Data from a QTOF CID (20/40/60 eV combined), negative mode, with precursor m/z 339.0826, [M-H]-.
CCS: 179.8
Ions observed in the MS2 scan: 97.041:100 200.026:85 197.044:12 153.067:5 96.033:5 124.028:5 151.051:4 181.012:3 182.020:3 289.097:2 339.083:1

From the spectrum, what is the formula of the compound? C15H17FN2O4S. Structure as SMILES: COc1ccc(CS(=O)C(C)C(=O)Nc2cc(C)no2)cc1F.
